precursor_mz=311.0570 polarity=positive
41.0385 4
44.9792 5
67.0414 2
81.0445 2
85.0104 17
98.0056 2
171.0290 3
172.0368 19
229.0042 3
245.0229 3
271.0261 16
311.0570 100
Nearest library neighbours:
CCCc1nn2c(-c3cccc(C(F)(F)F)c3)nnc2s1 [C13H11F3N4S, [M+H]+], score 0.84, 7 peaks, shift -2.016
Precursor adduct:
[M+H]+
Give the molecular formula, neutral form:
C13H9F3N4S
Peak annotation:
271.0261 C10H6F3N4S+, 41.0385 C3H5+
Unsaturation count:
10
What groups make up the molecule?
benzene ring, trifluoromethyl
2D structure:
FC(F)(F)c1cccc(-c2nnc3sc(C4CC4)nn23)c1
Instrument:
Orbitrap ID-X
Energy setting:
NCE 20/45/60 merged
